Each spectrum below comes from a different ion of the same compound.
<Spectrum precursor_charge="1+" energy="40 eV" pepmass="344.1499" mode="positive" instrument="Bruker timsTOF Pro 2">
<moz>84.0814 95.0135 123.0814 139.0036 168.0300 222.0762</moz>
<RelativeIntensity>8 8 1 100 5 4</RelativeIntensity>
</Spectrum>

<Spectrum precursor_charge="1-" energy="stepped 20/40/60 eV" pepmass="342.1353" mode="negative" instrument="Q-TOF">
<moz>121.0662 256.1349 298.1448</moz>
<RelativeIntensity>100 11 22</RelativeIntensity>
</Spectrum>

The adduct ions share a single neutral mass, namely 343.1426 from 344.1499 as [M+H]+; 343.1426 from 342.1353 as [M-H]-.
Question: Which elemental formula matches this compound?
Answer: C19H21NO5
Question: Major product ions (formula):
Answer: from the [M+H]+ precursor, 222.0762 C11H12NO4+, 168.0300 C7H6NO4+, 139.0036 C6H3O4+, 95.0135 C5H3O2+, 84.0814 C5H10N+
Question: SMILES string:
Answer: Cc1ccc(C)c(OC2CCN(C(=O)c3ccc(C(=O)O)o3)CC2)c1
